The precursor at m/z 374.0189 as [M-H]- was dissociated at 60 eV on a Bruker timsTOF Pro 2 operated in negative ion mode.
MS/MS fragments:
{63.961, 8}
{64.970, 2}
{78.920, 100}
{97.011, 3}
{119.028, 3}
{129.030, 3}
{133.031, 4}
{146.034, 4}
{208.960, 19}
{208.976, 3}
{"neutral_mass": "375.0252", "diagnostic_ions": "78.920 = bromide", "formula": "C13H18BrN3O3S", "smiles": "COC(CS(=O)(=O)Nc1ncc2[nH]ccc2c1Br)C(C)C"}
